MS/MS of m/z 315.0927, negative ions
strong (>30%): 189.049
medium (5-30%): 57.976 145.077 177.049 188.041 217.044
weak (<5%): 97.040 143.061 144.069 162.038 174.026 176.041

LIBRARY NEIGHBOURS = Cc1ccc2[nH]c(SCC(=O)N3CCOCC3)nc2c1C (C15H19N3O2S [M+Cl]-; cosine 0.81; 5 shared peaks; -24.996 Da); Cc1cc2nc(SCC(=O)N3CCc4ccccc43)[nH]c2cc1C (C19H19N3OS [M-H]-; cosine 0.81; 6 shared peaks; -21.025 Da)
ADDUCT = [M-H]-
CANDIDATE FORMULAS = C11H19ClF2N2O4 (-0.5 ppm), C10H19F3N4S2 (-1.1 ppm), C12H17FN4O3S (-1.8 ppm), C15H16N4O2S (+1.8 ppm), C11H21FO7S (+2.4 ppm); 28 CHNOPSFCl formulas within 5 ppm
FORMULA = C15H16N4O2S
FRAGMENTS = 217.044 C11H9N2OS-, 189.049 C10H9N2S-, 145.077 C9H9N2-
GROUPS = amide; thioether; benzene ring; imidazole
SMILES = Cc1cc(NC(=O)CSc2nc3cc(C)c(C)cc3[nH]2)no1
INSTRUMENT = Orbitrap ID-X, MSn scans merged into one pseudo-MS2
COLLISION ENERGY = stepped or merged NCE 20/30/40/60
